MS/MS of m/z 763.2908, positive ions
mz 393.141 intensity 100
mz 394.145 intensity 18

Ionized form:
[2M+Na]+
Determine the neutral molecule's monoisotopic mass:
370.1504
Which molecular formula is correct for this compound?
C18H21F3N2O3
Any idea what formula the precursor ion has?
C36H42F6N4NaO6+
Instrument:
Bruker timsTOF Pro 2
Energy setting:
40 eV
CCS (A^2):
252.4
